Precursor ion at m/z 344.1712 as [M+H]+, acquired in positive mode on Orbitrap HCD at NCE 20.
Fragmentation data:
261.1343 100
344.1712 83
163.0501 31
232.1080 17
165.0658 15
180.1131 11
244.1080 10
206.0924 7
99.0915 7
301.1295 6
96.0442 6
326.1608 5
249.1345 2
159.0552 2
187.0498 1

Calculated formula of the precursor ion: C17H22N5O3+
Assign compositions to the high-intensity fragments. 261.1343 C13H17N4O2+; 232.1080 C12H14N3O2+; 180.1131 C9H14N3O+; 165.0658 C8H9N2O2+; 163.0501 C8H7N2O2+
Which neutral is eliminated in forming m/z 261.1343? C4H5NO
Give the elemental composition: C17H21N5O3
Count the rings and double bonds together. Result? 10
functional_groups: amide, tertiary amine, pyridine, piperazine
Write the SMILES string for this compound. CNC(=O)c1ccc(C(=O)N2CCN(Cc3cc(C)no3)CC2)cn1
